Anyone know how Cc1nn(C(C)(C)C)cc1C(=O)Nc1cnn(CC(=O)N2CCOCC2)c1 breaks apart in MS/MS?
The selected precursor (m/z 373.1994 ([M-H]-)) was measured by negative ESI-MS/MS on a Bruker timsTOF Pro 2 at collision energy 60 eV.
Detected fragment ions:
TALL (30-100%)	188.0573 [C8H6N5O-] 244.1220 [C12H14N5O-] 108.0209 [C4H2N3O-] 161.0482 [C7H5N4O-] 160.0513 [C8H6N3O-] 134.0364 [C6H4N3O-]
MEDIUM (5-30%)	118.0393 189.0678
CCS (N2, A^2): 202.9
